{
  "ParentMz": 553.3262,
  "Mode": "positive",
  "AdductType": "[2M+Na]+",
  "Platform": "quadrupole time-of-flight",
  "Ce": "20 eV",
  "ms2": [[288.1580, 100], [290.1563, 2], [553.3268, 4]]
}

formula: C15H23NO3
fragments: 288.1580 C15H23NNaO3+
